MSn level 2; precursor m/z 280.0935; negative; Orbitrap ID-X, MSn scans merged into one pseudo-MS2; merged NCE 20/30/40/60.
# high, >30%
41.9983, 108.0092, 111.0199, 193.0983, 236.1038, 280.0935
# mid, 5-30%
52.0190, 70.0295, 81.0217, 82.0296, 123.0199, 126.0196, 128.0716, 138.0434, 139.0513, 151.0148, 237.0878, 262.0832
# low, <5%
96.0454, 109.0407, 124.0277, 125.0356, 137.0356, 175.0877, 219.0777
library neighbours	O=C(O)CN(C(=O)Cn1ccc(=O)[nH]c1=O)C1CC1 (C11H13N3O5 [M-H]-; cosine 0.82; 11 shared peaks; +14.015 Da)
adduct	[M-H]-
formula	C12H15N3O5
groups	carboxylic acid; amide; pyrimidine
smiles	O=c1ccn(CC(=O)N(CC(=O)O)CC2CC2)c(=O)[nH]1
